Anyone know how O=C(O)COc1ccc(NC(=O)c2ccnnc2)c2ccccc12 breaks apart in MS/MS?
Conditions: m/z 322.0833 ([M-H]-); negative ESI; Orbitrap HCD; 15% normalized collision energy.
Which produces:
"MZ","Rel. Int.","annotation"
"122.036","81","C5H4N3O-"
"263.070","1000",""
"264.078","153","C15H10N3O2-"
"278.093","324","C16H12N3O2-"
"322.083","228","C17H12N3O4-"
